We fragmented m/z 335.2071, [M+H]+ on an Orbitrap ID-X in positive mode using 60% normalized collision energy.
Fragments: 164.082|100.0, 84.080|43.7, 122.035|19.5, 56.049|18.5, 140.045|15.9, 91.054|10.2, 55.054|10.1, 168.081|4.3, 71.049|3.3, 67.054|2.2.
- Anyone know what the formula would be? C17H26N4O3
- Suggested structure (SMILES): O=C(Nc1cc2n(n1)CCCC2)N1CCC(OC2CCOC2)CC1
